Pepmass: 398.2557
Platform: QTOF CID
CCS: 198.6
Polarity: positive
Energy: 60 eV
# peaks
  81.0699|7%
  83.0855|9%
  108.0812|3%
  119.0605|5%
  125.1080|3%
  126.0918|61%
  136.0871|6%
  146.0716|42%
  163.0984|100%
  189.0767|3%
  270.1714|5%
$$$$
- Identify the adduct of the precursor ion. [M+H]+
- Provide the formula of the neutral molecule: C22H31N5O2
- Proposed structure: Cc1[nH]c2ncnc(NC(=O)C3CCC(NC(=O)CC4CCCC4)CC3)c2c1C
